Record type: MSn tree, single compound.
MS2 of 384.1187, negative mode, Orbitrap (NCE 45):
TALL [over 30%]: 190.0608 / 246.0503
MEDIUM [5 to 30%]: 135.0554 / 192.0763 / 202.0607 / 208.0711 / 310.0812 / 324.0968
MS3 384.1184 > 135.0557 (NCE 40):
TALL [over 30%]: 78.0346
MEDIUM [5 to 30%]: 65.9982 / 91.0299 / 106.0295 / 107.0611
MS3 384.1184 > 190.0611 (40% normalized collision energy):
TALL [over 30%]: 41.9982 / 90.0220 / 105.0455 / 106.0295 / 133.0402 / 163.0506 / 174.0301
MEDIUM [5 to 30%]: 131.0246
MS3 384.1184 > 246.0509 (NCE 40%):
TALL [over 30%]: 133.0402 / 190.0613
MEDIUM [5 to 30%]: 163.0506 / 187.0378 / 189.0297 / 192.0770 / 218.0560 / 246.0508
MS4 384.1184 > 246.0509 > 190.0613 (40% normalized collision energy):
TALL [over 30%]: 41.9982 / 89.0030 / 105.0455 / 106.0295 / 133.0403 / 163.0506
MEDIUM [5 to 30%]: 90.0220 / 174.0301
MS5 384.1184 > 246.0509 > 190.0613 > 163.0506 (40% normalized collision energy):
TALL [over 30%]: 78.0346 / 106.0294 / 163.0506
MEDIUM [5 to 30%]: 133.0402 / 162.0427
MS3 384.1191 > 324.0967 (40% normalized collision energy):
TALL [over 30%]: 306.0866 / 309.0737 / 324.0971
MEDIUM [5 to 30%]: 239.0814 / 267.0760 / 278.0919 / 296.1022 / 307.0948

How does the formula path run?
C19H18N3O6- -(C12H11NO5)-> C7H7N2O-
C19H18N3O6- -(C10H10O4)-> C9H8N3O2-
C19H18N3O6- -(C8H10O2)-> C11H8N3O4- -(C2O2)-> C9H8N3O2- -(CHN)-> C8H7N2O2-
C19H18N3O6- -(C2H4O2)-> C17H14N3O4-
Question: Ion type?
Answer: [M-H]-
Question: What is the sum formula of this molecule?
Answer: C19H19N3O6
Question: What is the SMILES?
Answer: COc1cccc(C2C3=C(COC3=O)Nc3c2c(=O)n(C)c(=O)n3C)c1OC
